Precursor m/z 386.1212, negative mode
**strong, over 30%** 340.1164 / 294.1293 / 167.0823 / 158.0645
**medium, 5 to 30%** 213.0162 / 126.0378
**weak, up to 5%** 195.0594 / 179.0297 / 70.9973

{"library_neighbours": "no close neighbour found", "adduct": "[M+HCOO]-", "neutral_mass": "341.1232", "formula": "C15H23N3O2S2", "fragments": "340.1164 C15H22N3O2S2-, 294.1293 C14H20N3O2S-, 167.0823 C8H11N2O2-, 158.0645 C7H12NOS-, 126.0378 C6H8NS-", "smiles": "CCc1nc(C)c(C(=O)N2CSCC2C(=O)NC(C)CC)s1", "instrument": "Bruker timsTOF Pro 2", "collision_energy": "20 eV", "ccs": "183.7"}
